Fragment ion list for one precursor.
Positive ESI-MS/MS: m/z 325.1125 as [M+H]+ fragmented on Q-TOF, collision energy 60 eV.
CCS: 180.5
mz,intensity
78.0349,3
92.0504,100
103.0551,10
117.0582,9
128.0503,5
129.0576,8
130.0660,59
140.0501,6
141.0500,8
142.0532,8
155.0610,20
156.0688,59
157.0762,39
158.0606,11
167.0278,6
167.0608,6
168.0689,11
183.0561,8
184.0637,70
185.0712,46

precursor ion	C17H17N4OS+
formula	C17H16N4OS
rdbe	12
smiles	O=C(Nc1nc2c(s1)CCC2)c1cccn1Cc1ccncc1
